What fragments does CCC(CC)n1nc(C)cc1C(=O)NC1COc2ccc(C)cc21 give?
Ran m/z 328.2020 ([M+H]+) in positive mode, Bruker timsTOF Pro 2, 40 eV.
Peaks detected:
|MZ|Rel. Int. (%)|
|---:|---:|
|109.0405|100|
|105.0705|13|
|133.0654|11|
|126.0669|3|
Collision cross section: 186.7
